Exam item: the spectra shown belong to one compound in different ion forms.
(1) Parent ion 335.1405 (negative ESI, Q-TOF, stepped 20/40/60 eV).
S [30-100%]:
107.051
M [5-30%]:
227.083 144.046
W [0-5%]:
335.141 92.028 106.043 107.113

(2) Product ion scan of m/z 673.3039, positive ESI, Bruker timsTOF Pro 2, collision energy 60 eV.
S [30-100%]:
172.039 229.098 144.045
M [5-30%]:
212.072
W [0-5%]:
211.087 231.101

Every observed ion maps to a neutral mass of 336.1478 from 335.1405 as [M-H]-; 336.1483 from 673.3039 as [2M+H]+.
Q: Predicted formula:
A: C20H20N2O3
Q: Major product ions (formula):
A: from the [2M+H]+ precursor, 229.098 C13H13N2O2+, 212.072 C13H10NO2+, 211.087 C13H11N2O+, 172.039 C10H6NO2+, 144.045 C9H6NO+
Q: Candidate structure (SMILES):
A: Cc1cccc(OC(C)CNC(=O)c2cc3ccccc3c(=O)[nH]2)c1
